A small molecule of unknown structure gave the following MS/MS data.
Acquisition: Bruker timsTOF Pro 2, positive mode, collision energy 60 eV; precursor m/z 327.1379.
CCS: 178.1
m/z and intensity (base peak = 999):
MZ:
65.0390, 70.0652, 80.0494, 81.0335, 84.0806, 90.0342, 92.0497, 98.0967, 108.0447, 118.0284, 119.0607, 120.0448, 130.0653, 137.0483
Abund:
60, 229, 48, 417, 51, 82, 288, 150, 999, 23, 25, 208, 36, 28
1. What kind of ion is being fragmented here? [M+H]+
2. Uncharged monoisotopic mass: 326.1300
3. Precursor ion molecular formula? C15H23N2O4S+
4. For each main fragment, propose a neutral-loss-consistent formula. 108.0447 C6H6NO+, 92.0497 C6H6N+, 70.0652 C4H8N+
5. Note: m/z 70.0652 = C4H8N+
6. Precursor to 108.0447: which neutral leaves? C9H17NO3S
7. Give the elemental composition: C15H22N2O4S
8. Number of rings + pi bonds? 6
9. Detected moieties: ester; aniline nitrogen; sulfonamide; benzene ring
10. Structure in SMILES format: CCOC(=O)c1ccc(NS(=O)(=O)N2CCCCCC2)cc1
